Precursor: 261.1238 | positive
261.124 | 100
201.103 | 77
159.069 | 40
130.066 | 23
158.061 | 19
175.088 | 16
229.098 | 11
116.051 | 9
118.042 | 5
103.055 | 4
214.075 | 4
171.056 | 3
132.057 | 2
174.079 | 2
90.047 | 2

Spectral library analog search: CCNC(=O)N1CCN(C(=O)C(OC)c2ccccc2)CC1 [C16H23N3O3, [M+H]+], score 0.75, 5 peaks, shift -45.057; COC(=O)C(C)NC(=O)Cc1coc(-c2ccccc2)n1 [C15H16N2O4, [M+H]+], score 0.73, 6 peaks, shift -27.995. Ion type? [M+H]+. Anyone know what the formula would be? C14H16N2O3. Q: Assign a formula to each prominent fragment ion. 229.098 C13H13N2O2+, 214.075 C12H10N2O2+, 201.103 C12H13N2O+, 175.088 C10H11N2O+, 159.069 C10H9NO+, 158.061 C10H8NO+, 130.066 C9H8N+, 116.051 C8H6N+. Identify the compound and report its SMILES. COC(C)C(=O)Nc1cccc2c(=O)n(C)ccc12. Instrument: Bruker timsTOF Pro 2. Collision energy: stepped 20/40/60 eV. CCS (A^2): 160.1.
